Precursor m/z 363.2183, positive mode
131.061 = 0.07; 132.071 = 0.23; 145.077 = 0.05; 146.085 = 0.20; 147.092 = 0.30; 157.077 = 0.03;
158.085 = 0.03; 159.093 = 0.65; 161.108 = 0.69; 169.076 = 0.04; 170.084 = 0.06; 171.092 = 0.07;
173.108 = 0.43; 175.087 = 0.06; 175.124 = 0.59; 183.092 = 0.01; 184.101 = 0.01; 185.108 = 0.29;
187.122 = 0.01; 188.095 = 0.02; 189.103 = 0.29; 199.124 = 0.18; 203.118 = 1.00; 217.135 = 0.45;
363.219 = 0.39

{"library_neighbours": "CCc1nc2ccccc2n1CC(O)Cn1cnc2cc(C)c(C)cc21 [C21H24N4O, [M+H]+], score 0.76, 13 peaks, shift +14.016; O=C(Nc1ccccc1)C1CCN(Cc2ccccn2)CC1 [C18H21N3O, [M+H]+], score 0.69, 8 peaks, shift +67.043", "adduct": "[M+H]+", "neutral_mass": "362.2107", "formula": "C22H26N4O", "fragments": "217.135 C13H17N2O+, 203.118 C12H15N2O+, 185.108 C12H13N2+, 175.124 C11H15N2+, 173.108 C11H13N2+, 161.108 C10H13N2+, 159.093 C10H11N2+, 147.092 C9H11N2+", "groups": "alcohol; benzene ring; imidazole", "smiles": "CCCc1nc2ccccc2n1CC(O)Cn1cnc2cc(C)c(C)cc21", "name": "1-(5,6-dimethyl-1H-1,3-benzodiazol-1-yl)-3-(2-propyl-1H-1,3-benzodiazol-1-yl)propan-2-ol", "instrument": "Bruker timsTOF Pro 2", "collision_energy": "40 eV", "ccs": "186.7"}
